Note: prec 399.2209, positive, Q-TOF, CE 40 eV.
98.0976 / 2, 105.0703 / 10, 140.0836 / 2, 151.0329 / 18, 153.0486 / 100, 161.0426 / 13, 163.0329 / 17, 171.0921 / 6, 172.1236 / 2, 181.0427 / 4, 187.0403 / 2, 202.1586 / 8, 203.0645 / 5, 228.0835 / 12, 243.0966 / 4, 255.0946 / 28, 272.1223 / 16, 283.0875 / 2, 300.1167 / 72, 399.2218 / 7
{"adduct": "[M+H]+", "formula": "C22H30N4OS", "fragments": "300.1167 C16H18N3OS+; 153.0486 C7H9N2S+; 151.0329 C7H7N2S+", "smiles": "O=C(NCc1cccc(CN2CCCCCC2)c1)C1CCCN1c1nccs1", "name": "N-({3-[(azepan-1-yl)methyl]phenyl}methyl)-1-(1,3-thiazol-2-yl)pyrrolidine-2-carboxamide"}
